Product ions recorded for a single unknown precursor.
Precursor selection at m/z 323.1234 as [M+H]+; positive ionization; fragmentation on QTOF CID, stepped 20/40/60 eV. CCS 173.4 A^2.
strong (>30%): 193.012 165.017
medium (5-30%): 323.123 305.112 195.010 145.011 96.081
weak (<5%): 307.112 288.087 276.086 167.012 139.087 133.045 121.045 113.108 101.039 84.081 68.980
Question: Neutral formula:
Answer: C16H19FN2O2S
Question: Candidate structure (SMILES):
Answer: Cc1c(C(=O)N2CCC(O)(CN)CC2)sc2cc(F)ccc12
